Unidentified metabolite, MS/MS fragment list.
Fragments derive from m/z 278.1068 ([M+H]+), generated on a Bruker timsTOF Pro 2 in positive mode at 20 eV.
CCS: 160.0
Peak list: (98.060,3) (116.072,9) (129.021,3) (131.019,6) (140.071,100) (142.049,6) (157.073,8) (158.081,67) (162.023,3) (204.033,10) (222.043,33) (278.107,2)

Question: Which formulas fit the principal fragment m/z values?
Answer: 222.043 C7H12NO5S+; 204.033 C7H10NO4S+; 158.081 C7H12NO3+; 140.071 C7H10NO2+; 116.072 C5H10NO2+
Question: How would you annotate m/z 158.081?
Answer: C7H12NO3+
Question: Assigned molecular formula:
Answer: C11H19NO5S
Question: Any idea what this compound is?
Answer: 1-[2-(2-methylpropane-2-sulfonyl)acetyl]pyrrolidine-3-carboxylic acid
Question: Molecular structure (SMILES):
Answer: CC(C)(C)S(=O)(=O)CC(=O)N1CCC(C(=O)O)C1
